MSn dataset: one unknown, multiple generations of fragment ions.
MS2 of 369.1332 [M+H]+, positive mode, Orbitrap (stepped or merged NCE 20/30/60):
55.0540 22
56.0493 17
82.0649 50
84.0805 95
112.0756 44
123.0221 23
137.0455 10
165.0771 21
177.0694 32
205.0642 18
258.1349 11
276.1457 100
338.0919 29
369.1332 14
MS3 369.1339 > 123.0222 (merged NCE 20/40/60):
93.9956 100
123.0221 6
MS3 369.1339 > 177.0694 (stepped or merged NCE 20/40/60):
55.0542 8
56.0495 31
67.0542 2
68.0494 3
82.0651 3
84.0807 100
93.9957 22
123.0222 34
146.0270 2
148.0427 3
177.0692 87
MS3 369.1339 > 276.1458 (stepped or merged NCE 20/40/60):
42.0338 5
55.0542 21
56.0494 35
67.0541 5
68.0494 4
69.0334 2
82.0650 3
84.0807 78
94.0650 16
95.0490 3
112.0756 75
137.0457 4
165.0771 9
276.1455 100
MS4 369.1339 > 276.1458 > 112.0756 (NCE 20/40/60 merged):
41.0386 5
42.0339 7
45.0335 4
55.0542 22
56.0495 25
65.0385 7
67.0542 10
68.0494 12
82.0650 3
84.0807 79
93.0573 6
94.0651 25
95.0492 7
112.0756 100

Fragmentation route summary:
C14H21N6O4S+ -(C12H14N4O2)-> C2H7N2O2S+
C14H21N6O4S+ -(C8H8N4O2)-> C6H13N2O2S+
C14H21N6O4S+ -(CH3NO2S)-> C13H18N5O2+
Molecular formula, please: C14H20N6O4S. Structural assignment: CCOc1cnc(-c2noc(C3CCN(S(=O)(=O)NC)CC3)n2)cn1.
